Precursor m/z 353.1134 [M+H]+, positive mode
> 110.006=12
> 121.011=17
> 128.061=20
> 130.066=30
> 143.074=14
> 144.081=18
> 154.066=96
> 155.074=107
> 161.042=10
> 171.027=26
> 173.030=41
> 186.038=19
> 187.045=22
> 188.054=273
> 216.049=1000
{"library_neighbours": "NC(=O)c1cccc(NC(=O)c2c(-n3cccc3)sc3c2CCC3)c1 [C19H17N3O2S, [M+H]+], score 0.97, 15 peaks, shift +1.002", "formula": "C17H18F2N2O2S", "smiles": "O=C(c1c(-n2cccc2)sc2c1CCC2)N1CCOCC(F)(F)C1", "instrument": "Bruker timsTOF Pro 2", "collision_energy": "stepped 20/40/60 eV", "ccs": "171.7"}
